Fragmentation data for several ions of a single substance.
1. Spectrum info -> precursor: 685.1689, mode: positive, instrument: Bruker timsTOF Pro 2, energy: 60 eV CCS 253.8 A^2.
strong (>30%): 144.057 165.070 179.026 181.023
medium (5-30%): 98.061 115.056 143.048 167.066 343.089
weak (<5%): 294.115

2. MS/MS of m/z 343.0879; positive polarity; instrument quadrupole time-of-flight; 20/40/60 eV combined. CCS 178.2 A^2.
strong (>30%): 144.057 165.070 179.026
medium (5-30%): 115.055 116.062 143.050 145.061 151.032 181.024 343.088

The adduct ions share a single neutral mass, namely 342.0808 from 685.1689 as [2M+H]+, 342.0806 from 343.0879 as [M+H]+.
Question: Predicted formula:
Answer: C15H19ClN2O3S
Question: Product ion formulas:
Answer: from the [M+H]+ precursor, 179.026 C10H8ClO+; 151.032 C9H8Cl+; 143.050 C10H7O+; 116.062 C9H8+; 115.055 C9H7+
Question: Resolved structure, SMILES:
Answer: CS(=O)(=O)NC1CCN(C(=O)C2CC2c2ccc(Cl)cc2)C1
